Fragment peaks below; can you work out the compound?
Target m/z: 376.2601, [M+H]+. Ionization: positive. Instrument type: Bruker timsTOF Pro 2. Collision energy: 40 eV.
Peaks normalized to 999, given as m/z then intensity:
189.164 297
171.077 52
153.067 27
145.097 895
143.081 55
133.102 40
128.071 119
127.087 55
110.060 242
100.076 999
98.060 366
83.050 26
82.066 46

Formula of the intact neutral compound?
C21H33N3O3
Assigned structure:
Cc1cc(C(C)(C)C)cc(C)c1CCNC(=O)N1CCC(O)(C(N)=O)CC1
